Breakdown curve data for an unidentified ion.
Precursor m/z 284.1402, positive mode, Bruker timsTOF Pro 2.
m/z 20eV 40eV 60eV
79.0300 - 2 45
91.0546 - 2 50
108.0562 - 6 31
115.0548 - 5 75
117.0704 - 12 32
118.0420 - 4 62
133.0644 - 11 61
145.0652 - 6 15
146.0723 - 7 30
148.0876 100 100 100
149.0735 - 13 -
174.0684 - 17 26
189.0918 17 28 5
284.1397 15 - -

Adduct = [M+H]+
Fragments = 189.0918 C12H13O2+, 148.0876 C8H10N3+, 146.0723 C8H8N3+, 145.0652 C10H9O+, 133.0644 C9H9O+, 118.0420 C6H4N3+, 117.0704 C9H9+, 115.0548 C9H7+
Formula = C16H17N3O2
Smiles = c1cnc(N2CCCC2c2ccc3c(c2)OCCO3)nc1
